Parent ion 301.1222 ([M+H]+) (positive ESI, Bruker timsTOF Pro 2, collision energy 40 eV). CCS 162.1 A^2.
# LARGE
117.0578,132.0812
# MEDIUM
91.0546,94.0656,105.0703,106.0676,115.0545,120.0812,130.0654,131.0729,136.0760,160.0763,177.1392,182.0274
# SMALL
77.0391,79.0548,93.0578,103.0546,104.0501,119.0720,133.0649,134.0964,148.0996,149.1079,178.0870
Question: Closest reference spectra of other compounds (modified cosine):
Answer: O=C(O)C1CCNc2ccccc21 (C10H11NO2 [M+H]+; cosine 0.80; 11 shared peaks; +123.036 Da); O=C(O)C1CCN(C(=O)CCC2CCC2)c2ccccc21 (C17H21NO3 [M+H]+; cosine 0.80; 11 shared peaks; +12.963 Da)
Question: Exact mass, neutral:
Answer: 300.1144
Question: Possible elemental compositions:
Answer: C13H26ClFS2 (+0.2 ppm), C13H20N2O4S (+1.8 ppm), C16H17ClN4 (+2.5 ppm), C12H25ClO4S (-4.3 ppm); 44 CHNOPSFCl formulas within 10 ppm
Question: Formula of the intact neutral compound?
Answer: C13H20N2O4S
Question: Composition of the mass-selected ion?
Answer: C13H21N2O4S+
Question: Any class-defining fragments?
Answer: 91.0546 = benzyl/tropylium
Question: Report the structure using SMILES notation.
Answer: CCN(C)S(=O)(=O)Nc1ccc(C(C)CC(=O)O)cc1
